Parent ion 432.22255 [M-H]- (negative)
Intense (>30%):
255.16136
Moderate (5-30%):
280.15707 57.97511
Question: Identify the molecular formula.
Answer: C25H31N5S
Question: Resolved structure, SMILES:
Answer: Cc1cccc(CCNC(=S)Nc2ccc3nc(N4CCN(C)CC4)cc(C)c3c2)c1
Question: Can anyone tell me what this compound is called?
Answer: 3-[4-METHYL-2-(4-METHYLPIPERAZIN-1-YL)QUINOLIN-6-YL]-1-[2-(3-METHYLPHENYL)ETHYL]THIOUREA
Question: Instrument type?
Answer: Orbitrap ID-X
Question: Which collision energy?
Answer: NCE 30%
